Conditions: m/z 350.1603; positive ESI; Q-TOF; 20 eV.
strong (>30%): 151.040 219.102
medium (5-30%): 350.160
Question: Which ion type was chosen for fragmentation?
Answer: [M+H]+
Question: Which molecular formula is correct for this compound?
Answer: C18H23NO6
Question: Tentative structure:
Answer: COc1cc(C(=O)N2CCOCC2C(=O)O)ccc1OC1CCCC1
Question: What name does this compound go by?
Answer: 4-[4-(cyclopentyloxy)-3-methoxybenzoyl]morpholine-3-carboxylic acid
